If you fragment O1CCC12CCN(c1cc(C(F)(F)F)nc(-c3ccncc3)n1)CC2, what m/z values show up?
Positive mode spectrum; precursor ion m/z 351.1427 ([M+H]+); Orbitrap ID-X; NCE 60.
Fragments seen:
BEGIN PEAKS
323.1115; 36 [C15H14F3N4O+]
321.1320; 100 [C16H16F3N4+]
253.0696; 81 [C11H8F3N4+]
226.0594; 18 [C10H7F3N3+]
END PEAKS
